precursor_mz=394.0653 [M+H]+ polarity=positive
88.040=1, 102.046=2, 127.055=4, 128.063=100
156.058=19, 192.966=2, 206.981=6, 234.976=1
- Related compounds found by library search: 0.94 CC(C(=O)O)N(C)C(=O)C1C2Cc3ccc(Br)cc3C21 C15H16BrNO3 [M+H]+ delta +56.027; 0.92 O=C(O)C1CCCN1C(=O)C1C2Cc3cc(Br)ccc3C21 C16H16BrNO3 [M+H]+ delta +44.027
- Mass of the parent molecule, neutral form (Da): 393.0576
- Elemental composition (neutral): C18H20BrNO4
- Tentative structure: O=C(O)CN(C(=O)C1C2Cc3c(Br)cccc3C21)C1CCOCC1
- Known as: 2-(1-{5-bromo-1H,1aH,6H,6aH-cyclopropa[a]inden-1-yl}-N-(oxan-4-yl)formamido)acetic acid
- Instrument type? Bruker timsTOF Pro 2
- Which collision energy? 60 eV
- CCS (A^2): 184.1
